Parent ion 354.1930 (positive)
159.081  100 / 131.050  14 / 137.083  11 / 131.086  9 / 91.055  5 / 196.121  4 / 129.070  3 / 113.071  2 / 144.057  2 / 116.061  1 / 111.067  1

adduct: [M+H]+
neutral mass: 353.1852
candidate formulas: C19H23N5O2 (+1.6 ppm), C11H28ClN9S (-5.6 ppm), C16H27N5O2S (-8.0 ppm); 35 CHNOPSFCl formulas within 10 ppm
formula: C19H23N5O2
fragments: 159.081 C11H11O+; 137.083 C6H9N4+; 131.050 C9H7O+
groups: amide, secondary amine, benzene ring, furan
smiles: CCc1oc2ccccc2c1CN(C)C(=O)C1Cn2c(C)nnc2CN1
name: N-[(2-ethyl-1-benzofuran-3-yl)methyl]-N,3-dimethyl-5H,6H,7H,8H-[1,2,4]triazolo[4,3-a]pyrazine-6-carboxamide
instrument: Bruker timsTOF Pro 2
collision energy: 40 eV
ccs: 183.3
